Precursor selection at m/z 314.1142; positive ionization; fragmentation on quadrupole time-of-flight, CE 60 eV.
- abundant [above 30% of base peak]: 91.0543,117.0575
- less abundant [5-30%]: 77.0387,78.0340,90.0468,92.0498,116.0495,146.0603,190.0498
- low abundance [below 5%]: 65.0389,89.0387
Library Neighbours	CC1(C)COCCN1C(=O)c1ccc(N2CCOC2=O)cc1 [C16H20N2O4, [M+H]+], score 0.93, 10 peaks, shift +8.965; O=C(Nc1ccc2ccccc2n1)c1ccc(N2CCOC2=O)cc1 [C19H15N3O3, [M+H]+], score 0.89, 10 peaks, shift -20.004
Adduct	[M+H]+
Candidate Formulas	C16H15N3O4 (+2.1 ppm), C10H16N7O3P (+5.4 ppm), C11H21FNO6P (-6.8 ppm), C10H24N3O2PS2 (+6.9 ppm), C16H16ClN5 (-8.0 ppm); 45 CHNOPSFCl formulas within 10 ppm
Formula	C16H15N3O4
Precursor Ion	C16H16N3O4+
Fragments	190.0498 C10H8NO3+, 146.0603 C9H8NO+, 117.0575 C8H7N+, 116.0495 C8H6N+, 78.0340 C5H4N+
Smiles	COc1cccnc1NC(=O)c1ccc(N2CCOC2=O)cc1
